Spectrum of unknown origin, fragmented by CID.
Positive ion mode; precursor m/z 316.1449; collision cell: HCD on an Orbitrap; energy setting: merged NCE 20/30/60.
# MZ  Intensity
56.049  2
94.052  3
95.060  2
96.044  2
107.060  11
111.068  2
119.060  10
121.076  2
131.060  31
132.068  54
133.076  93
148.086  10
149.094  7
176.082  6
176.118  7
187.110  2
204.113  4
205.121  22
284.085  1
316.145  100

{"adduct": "[M+H]+", "neutral_mass": "315.1383", "formula": "C17H18FN3O2", "rdbe": "10", "smiles": "CC(Oc1ccccc1F)C(=O)NC1CN(c2ccccn2)C1", "name": "2-(2-fluorophenoxy)-N-[1-(pyridin-2-yl)azetidin-3-yl]propanamide"}
